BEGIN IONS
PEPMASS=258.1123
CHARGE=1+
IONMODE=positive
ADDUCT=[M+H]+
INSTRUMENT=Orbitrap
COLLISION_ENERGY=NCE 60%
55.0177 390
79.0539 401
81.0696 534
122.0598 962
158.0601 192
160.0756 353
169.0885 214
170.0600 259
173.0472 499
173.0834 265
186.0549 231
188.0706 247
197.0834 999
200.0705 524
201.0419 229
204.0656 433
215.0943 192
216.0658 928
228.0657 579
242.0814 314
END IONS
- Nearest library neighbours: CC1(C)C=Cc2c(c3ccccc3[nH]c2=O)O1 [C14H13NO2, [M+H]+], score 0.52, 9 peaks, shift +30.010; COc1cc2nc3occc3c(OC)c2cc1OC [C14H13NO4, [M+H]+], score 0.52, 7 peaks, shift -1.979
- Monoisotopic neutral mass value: 257.1052
- MolecularFormula: C15H15NO3
- Annotated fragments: 228.0657 C13H10NO3+; 216.0658 C12H10NO3+; 197.0834 C13H11NO+
- Best-matching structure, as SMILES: COc1ccc2[nH]c(=O)c3c(c2c1)OC(C)(C)C=C3
- Record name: Haplamine
- Family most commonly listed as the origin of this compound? Rutaceae
